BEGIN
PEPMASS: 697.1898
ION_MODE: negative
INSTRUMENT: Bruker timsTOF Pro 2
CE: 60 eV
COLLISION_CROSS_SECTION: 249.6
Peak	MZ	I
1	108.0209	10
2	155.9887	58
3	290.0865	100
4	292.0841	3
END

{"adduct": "[2M-H]-", "formula": "C17H19NO5S", "rdbe": "9", "smiles": "CCc1ccccc1N(C)S(=O)(=O)c1ccc(OCC(=O)O)cc1", "name": "2-{4-[(2-ethylphenyl)(methyl)sulfamoyl]phenoxy}acetic acid"}
